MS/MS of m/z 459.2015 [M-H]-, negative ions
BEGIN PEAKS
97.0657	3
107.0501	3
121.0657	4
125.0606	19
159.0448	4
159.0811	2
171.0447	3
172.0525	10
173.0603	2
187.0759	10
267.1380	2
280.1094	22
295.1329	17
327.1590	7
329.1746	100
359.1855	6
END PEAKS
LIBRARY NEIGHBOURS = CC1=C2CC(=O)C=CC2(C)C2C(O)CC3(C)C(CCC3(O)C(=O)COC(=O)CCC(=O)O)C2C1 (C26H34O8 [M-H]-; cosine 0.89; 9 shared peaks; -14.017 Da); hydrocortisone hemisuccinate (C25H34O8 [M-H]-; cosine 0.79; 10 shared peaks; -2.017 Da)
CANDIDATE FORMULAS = C22H38ClN2O2PS (+1.7 ppm), C25H32O8 (-2.0 ppm), C14H34ClN8O5P (+2.1 ppm), C21H43Cl2O2PS (-2.3 ppm), C18H29F5N4O4 (-4.6 ppm); 92 CHNOPSFCl formulas within 5 ppm
FORMULA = C25H32O8
FRAGMENTS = 359.1855 C21H27O5-, 329.1746 C20H25O4-, 327.1590 C20H23O4-, 295.1329 C19H19O3-, 280.1094 C18H16O3-, 187.0759 C12H11O2-, 172.0525 C11H8O2-, 125.0606 C7H9O2-
CLASS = Pregnane steroids
SMILES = CC12C=CC(=O)C=C1CCC1C2C(O)CC2(C)C1CCC2(O)C(=O)COC(=O)CCC(=O)O
NAME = Prednisolone hemisuccinate
INSTRUMENT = Orbitrap ID-X, MSn scans merged into one pseudo-MS2
COLLISION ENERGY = NCE 15/20/40/60 merged
